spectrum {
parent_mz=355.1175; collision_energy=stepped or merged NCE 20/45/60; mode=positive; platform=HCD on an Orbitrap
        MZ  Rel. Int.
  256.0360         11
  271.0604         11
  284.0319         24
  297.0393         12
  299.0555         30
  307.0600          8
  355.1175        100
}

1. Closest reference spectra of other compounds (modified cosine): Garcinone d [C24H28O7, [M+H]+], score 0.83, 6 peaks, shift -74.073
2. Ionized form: [M+H-H2O]+
3. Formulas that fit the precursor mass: C20H20O7 (-0.3 ppm), C12H23F2N4O3PS (+3.0 ppm), C13H26ClFN4OS2 (-3.4 ppm); 59 CHNOPSFCl formulas within 5 ppm
4. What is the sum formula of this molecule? C20H20O7
5. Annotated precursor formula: C20H19O6+
6. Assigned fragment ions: 307.0600 C18H11O5+
7. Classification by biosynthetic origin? Shikimates and Phenylpropanoids; Flavonoids; Flavones
8. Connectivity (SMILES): COc1cc(OC)c2c(=O)cc(-c3cc(OC)c(OC)c(OC)c3)oc2c1
9. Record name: 5,7,3',4',5'-Pentamethoxyflavone
10. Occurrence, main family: Rutaceae
